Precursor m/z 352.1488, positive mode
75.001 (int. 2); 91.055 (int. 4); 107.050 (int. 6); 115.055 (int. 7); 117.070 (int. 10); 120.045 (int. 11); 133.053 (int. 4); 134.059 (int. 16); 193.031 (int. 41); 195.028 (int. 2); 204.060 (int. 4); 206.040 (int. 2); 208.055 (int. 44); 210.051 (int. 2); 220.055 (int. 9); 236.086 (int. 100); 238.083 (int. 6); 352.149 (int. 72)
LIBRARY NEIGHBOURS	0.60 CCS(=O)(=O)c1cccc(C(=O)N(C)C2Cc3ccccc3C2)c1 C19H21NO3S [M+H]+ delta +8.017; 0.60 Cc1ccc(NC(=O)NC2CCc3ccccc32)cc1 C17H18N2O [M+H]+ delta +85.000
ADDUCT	[M+H]+
FORMULA	C20H21N3OS
PRECURSOR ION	C20H22N3OS+
FRAGMENTS	236.086 C11H14N3OS+, 220.055 C10H10N3OS+, 208.055 C9H10N3OS+, 117.070 C9H9+, 115.055 C9H7+
GROUPS	methoxy; thioether; benzene ring
SMILES	CCn1c(SC2Cc3ccccc3C2)nnc1-c1ccccc1OC
NAME	3-(2,3-dihydro-1H-inden-2-ylsulfanyl)-4-ethyl-5-(2-methoxyphenyl)-4H-1,2,4-triazole
INSTRUMENT	Bruker timsTOF Pro 2
COLLISION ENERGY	20/40/60 eV combined
CCS	185.2
